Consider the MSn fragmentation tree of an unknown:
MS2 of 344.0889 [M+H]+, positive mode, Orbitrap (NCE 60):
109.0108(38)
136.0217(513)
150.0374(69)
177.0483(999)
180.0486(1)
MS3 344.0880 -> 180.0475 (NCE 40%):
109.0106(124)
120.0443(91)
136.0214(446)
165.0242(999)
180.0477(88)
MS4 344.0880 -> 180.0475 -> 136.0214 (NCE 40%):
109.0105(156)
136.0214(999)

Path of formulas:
C17H18N3OS2+ -(C8H8N2S)-> C9H10NOS+ -(C2H4O)-> C7H6NS+
Q: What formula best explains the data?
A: C17H17N3OS2
Q: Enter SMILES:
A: CN(CC(=O)Nc1ccccc1SC)c1nc2ccccc2s1
